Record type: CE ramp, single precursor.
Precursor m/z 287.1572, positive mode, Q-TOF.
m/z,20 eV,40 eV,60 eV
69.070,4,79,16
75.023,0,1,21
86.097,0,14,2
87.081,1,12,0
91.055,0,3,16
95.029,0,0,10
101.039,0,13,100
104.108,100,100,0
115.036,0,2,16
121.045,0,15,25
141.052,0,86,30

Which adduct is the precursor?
[M+H]+
MS2 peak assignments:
141.052 C8H7F2+, 121.045 C8H6F+, 115.036 C6H5F2+, 104.108 C5H14NO+, 87.081 C5H11O+, 86.097 C5H12N+, 75.023 C6H3+, 69.070 C5H9+
MolecularFormula:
C14H20F2N2O2
Proposed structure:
CC(C)C(CO)NC(=O)NCCc1cccc(F)c1F
